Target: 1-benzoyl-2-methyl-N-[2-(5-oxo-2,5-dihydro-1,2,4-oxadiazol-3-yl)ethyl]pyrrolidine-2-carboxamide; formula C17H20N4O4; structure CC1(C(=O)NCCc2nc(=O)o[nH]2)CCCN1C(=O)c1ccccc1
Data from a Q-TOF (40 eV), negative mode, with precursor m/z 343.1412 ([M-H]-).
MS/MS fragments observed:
# m/z (Th),intensity,Ion
99.0186,0.55,C3H3N2O2-
111.0189,0.81,C4H3N2O2-
113.0711,0.40,
119.0502,0.17,C8H7O-
120.0450,0.53,C7H6NO-
124.0764,0.16,C7H10NO-
125.0721,0.25,C6H9N2O-
128.0722,0.24,
135.0553,0.31,C7H7N2O-
146.0612,1.00,C9H8NO-
166.0985,0.57,C8H12N3O-
185.0713,0.51,C11H9N2O-
213.1026,0.24,C13H13N2O-
228.1134,0.83,
246.1236,0.17,
258.1259,0.15,
282.1248,0.19,
299.1513,0.36,C16H19N4O2-
343.1405,0.96,C17H19N4O4-
CCS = 189.1
